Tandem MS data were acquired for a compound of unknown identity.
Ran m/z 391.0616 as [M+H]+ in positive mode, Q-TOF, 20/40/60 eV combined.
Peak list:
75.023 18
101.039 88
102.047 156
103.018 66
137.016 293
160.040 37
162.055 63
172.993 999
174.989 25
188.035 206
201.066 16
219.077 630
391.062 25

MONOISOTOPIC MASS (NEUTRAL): 390.0538. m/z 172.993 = C8H7Cl2+. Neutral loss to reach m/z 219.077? C8H6Cl2. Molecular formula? C19H16Cl2N2O3. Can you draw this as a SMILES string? c1(C(=O)N(C)C(C)c2ccc(Cl)cc2Cl)ccc2c(c1)C(=O)N(C)C2=O. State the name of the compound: N-[1-(2,4-dichlorophenyl)ethyl]-N,2-dimethyl-1,3-dioxo-2,3-dihydro-1H-isoindole-5-carboxamide.
